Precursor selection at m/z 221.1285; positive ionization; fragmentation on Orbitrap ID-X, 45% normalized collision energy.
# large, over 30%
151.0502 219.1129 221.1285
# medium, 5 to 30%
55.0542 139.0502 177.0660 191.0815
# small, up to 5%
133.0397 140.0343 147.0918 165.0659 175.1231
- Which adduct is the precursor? [M+H]+
- Anyone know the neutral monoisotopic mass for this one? 220.1212
- Annotated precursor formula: C12H17N2O2+
- Exercise: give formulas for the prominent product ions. 177.0660 C9H9N2O2+, 151.0502 C7H7N2O2+, 55.0542 C4H7+
- What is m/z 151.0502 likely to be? C7H7N2O2+
- Determine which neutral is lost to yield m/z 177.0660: C3H8
- Composition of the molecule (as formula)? C12H16N2O2
- Hydrogen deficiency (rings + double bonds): 6
- What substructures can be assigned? carboxylic acid; aniline nitrogen; pyridine; piperidine
- Predicted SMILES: CC1CCN(c2ccc(C(=O)O)cn2)CC1
- What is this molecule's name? 6-(4-methylpiperidin-1-yl)pyridine-3-carboxylic acid
